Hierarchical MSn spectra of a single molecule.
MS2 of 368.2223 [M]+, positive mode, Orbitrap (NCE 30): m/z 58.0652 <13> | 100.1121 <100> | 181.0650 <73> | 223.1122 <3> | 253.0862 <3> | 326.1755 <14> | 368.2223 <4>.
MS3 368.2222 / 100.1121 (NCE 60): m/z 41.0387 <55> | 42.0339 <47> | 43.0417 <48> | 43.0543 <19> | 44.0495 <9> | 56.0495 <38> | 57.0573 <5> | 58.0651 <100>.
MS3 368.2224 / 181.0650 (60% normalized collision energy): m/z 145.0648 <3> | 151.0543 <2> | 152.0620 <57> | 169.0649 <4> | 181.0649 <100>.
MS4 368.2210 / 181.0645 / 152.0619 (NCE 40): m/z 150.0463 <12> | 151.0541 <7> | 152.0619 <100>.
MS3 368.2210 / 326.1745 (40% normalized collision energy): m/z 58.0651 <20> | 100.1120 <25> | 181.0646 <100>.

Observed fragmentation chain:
C23H30NO3+, minus C17H16O3 gives C6H14N+
C23H30NO3+, minus C10H21NO2 gives C13H9O+, minus CHO gives C12H8+
C23H30NO3+, minus C3H6 gives C20H24NO3+
Formula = C23H30NO3+
Class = Benzopyrans / 1-benzopyrans
Smiles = CC(C)[N+](C)(CCOC(=O)C1c2ccccc2Oc2ccccc21)C(C)C
Name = propantheline
